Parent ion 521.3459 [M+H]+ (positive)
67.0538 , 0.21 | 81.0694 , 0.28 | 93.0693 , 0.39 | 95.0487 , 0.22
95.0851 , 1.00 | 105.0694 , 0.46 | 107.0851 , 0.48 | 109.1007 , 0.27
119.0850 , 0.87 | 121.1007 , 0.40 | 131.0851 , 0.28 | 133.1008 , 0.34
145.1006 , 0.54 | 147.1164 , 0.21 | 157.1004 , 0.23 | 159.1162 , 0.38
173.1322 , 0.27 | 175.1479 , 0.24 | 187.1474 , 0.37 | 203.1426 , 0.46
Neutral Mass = 520.3400
Candidate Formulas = C17H46FN10O5P (+2.3 ppm), C30H48O7 (-2.7 ppm), C21H45ClN10O3 (+4.2 ppm); 54 CHNOPSFCl formulas within 5 ppm
Formula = C30H48O7
Fragments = 145.1006 C11H13+, 119.0850 C9H11+, 95.0851 C7H11+
Class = Lipids and lipid-like molecules / Prenol lipids
Np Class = Terpenoids > Triterpenoids
Groups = carboxylic acid, alcohol
Smiles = C12=CCC3C4(C)CC(O)C(O)C(CO)(CO)C4CCC3(C)C1(C)CC(O)C1(C(=O)O)CCC(C)(C)CC21
Name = Platicodigenin
Instrument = Orbitrap ID-X
Collision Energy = 60% (normalized)
